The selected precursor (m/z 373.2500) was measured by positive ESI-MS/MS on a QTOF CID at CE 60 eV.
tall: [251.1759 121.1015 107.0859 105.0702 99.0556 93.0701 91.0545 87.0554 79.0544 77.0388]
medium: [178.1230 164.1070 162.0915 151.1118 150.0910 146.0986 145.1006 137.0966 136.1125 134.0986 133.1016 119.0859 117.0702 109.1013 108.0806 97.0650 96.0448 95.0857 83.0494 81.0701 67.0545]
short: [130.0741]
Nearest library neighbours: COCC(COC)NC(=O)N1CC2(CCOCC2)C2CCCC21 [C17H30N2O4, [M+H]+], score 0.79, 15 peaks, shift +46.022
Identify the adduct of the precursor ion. [M+H]+
Monoisotopic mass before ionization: 372.2413
Which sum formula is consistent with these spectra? C22H32N2O3
functional_groups: urea, benzene ring, pyrrolidine
In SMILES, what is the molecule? Cc1cc(C)cc(OCCNC(=O)N2CC3(CCOCC3)C3CCCC32)c1
